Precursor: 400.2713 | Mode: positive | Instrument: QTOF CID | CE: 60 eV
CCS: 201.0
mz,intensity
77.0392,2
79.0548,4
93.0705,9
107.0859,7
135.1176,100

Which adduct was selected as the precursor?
[M+H]+
Formula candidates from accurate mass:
C19H34FN5O3 (-1.4 ppm), C22H33N5O2 (+1.5 ppm), C15H38FN7S2 (+6.5 ppm), C19H37N5O2S (-6.9 ppm), C16H38ClN5O4 (+7.0 ppm); 31 CHNOPSFCl formulas within 10 ppm
Provide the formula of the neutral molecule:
C22H33N5O2
Major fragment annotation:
135.1176 C10H15+; 107.0859 C8H11+; 93.0705 C7H9+
What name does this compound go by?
2-[4-(adamantane-1-carbonyl)piperazin-1-yl]-N-(1,3-dimethyl-1H-pyrazol-5-yl)acetamide
Translate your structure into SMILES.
Cc1cc(NC(=O)CN2CCN(C(=O)C34CC5CC(CC(C5)C3)C4)CC2)n(C)n1
